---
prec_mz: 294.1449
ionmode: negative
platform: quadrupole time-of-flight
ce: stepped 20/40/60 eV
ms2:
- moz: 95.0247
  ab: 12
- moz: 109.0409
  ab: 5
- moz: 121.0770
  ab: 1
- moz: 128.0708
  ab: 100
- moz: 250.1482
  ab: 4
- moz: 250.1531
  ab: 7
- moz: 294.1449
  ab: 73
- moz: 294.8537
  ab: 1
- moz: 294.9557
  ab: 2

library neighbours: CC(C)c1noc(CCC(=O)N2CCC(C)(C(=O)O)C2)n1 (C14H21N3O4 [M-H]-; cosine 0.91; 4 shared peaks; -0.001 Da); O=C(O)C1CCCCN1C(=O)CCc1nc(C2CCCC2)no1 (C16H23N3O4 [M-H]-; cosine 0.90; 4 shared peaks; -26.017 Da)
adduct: [M-H]-
neutral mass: 295.1532
candidate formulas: C15H22FN3S (+1.1 ppm), C14H21N3O4 (-3.5 ppm), C10H17N9O2 (+5.6 ppm), C7H18F5N7 (-7.5 ppm); 19 CHNOPSFCl formulas within 10 ppm
formula: C14H21N3O4
smiles: CC(C)c1noc(CCC(=O)N2CCCC(C(=O)O)C2)n1
name: 1-{3-[3-(propan-2-yl)-1,2,4-oxadiazol-5-yl]propanoyl}piperidine-3-carboxylic acid
